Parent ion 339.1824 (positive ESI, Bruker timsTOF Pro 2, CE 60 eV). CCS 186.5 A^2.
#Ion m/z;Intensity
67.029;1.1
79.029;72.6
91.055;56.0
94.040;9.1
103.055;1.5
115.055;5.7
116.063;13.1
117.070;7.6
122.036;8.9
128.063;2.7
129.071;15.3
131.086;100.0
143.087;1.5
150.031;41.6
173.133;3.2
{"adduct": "[M+H]+", "neutral_mass": "338.1743", "precursor_ion": "C19H23N4O2+", "fragments": "150.031 C6H4N3O2+; 131.086 C10H11+; 129.071 C10H9+; 91.055 C7H7+; 79.029 C4H3N2+", "diagnostic_ions": "91.055 = benzyl/tropylium", "formula": "C19H22N4O2", "rdbe": "11", "groups": "amide, benzene ring", "smiles": "CC(C)c1ccc2c(c1)C(NC(=O)c1nccnc1C(N)=O)CCC2", "name": "N2-[(1R)-7-(propan-2-yl)-1,2,3,4-tetrahydronaphthalen-1-yl]pyrazine-2,3-dicarboxamide"}
